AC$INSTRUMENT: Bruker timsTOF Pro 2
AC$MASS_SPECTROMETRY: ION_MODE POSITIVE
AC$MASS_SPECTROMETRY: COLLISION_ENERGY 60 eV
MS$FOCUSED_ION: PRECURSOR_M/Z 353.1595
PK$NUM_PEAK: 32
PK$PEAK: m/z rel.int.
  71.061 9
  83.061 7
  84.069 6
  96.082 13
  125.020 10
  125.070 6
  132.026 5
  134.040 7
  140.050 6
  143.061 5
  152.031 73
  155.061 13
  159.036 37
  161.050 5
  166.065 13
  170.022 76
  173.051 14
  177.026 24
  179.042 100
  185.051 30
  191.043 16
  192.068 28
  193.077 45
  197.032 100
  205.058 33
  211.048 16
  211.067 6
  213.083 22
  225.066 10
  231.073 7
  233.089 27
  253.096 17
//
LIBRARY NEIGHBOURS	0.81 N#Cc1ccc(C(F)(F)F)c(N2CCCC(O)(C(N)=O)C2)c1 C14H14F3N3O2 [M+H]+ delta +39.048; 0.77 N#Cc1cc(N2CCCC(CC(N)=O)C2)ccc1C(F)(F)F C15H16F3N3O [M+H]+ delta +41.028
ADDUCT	[M+H]+
FORMULA	C17H19F3N4O
GROUPS	lactam, secondary amine, aniline nitrogen, nitrile, benzene ring, piperidine, piperazine
SMILES	N#Cc1ccc(C(F)(F)F)c(N2CCCC(N3CCNCC3=O)C2)c1
NAME	3-[3-(2-oxopiperazin-1-yl)piperidin-1-yl]-4-(trifluoromethyl)benzonitrile
